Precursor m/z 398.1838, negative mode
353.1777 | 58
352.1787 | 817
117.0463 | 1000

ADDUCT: [M+HCOO]-
NEUTRAL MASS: 353.1852
FORMULA: C19H23N5O2
FRAGMENTS: 352.1787 C19H22N5O2-; 117.0463 C7H5N2-
NEUTRAL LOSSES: CH2O2 (formic acid from the adduct) to 352.1787
GROUPS: amide, benzene ring, imidazole, pyrazole
SMILES: Cn1nccc1C1OCCCC1C(=O)NCCn1cnc2ccccc21
NAME: (2R,3R)-N-[2-(1H-1,3-benzodiazol-1-yl)ethyl]-2-(1-methyl-1H-pyrazol-5-yl)oxane-3-carboxamide
INSTRUMENT: Bruker timsTOF Pro 2
COLLISION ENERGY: stepped 20/40/60 eV
CCS: 196.0
